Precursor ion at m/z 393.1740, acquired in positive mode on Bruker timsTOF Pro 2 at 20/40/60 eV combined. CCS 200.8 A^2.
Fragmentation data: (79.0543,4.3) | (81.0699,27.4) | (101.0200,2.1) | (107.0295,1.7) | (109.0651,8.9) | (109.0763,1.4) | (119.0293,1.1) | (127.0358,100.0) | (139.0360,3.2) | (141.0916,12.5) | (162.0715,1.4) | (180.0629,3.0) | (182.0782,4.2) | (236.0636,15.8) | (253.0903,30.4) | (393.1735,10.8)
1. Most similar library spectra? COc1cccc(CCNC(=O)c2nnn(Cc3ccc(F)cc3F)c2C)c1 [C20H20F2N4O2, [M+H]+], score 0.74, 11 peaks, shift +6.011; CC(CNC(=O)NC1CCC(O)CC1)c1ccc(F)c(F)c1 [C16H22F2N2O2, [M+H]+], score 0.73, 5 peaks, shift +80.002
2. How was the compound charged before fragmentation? [M+H]+
3. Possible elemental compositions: C19H22F2N4O3 (+1.9 ppm), C10H27F2N8O2PS (-4.1 ppm), C14H22F6N4O2 (+5.2 ppm), C12H27F3N6OS2 (+7.0 ppm), C15H18F2N10O (+8.7 ppm); 115 CHNOPSFCl formulas within 10 ppm
4. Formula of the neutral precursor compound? C19H22F2N4O3
5. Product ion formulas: 253.0903 C11H11F2N4O+; 236.0636 C11H8F2N3O+; 141.0916 C8H13O2+; 127.0358 C7H5F2+; 109.0651 C7H9O+; 81.0699 C6H9+; 79.0543 C6H7+
6. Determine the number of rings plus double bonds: 10
7. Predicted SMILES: COC(=O)C1CCC(NC(=O)c2nnn(Cc3ccc(F)cc3F)c2C)CC1
8. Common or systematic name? methyl (1r,4r)-4-{1-[(2,4-difluorophenyl)methyl]-5-methyl-1H-1,2,3-triazole-4-amido}cyclohexane-1-carboxylate
